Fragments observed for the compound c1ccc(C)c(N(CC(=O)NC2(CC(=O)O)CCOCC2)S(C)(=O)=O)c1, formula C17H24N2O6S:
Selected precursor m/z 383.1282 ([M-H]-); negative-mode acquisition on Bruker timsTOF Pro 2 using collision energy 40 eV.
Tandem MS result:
(63.962, 8) [O2S-] (78.986, 52) [CH3O2S-] (106.066, 15) [C7H8N-] (111.045, 6) [C6H7O2-] (116.052, 16) [C8H6N-] (141.056, 3) [C7H9O3-] (143.061, 7) [C9H7N2-] (144.046, 2) [C9H6NO-] (158.083, 28) [C7H12NO3-] (161.072, 100) [C9H9N2O-] (163.087, 22) [C9H11N2O-] (303.135, 20) [C16H19N2O4-]
